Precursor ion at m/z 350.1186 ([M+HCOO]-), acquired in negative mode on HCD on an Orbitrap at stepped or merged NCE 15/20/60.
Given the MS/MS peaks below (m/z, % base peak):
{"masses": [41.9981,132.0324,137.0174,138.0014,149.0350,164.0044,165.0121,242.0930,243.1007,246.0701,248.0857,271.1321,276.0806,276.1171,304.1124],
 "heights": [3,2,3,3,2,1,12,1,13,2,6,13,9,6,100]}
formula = C15H19N3O2S
smiles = CCC1(CNC(=O)c2cnc3c(c2)NC(=O)CS3)CCC1
